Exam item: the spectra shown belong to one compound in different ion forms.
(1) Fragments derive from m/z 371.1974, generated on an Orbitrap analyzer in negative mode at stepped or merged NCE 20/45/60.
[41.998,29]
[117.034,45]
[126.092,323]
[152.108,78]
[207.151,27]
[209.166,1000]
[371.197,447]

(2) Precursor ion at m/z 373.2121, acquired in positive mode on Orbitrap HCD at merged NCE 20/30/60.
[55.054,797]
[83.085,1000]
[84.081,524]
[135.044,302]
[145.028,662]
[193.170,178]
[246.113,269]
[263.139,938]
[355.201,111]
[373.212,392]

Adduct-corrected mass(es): 372.2047 from 371.1974 as [M-H]-; 372.2048 from 373.2121 as [M+H]+.
Which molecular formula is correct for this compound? C21H28N2O4
Annotate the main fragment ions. from the [M-H]- precursor, 209.166 C12H21N2O-, 152.108 C9H14NO-, 126.092 C7H12NO-, 117.034 C8H5O-
Putative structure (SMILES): O=C(O)c1ccc(CC(=O)N2CCC(NC(=O)C3CCCCC3)CC2)cc1
